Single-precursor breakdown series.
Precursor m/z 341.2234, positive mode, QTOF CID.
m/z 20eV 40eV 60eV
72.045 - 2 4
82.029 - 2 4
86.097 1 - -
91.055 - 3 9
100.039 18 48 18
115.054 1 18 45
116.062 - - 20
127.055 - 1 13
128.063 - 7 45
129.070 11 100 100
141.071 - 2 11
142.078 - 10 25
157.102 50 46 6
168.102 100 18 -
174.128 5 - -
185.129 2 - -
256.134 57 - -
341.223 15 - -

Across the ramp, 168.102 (C9H14NO2+) is the base peak at the low end and 129.070 (C10H9+) at the high end.
Which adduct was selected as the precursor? [M+H]+. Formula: C21H28N2O2. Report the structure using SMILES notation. O=C(CCC(=O)NC1CCCC1)NCC1C2CCc3ccccc3C21.
